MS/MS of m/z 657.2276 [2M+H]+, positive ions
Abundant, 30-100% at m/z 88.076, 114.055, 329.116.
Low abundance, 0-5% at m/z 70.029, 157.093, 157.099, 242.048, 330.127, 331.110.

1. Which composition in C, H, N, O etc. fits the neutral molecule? C14H20N2O5S
2. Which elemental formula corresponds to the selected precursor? C28H41N4O10S2+
3. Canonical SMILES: CS(=O)(=O)c1ccc(OCCNC(=O)N2CCOCC2)cc1
4. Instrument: Bruker timsTOF Pro 2
5. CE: 20/40/60 eV combined
6. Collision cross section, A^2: 233.1
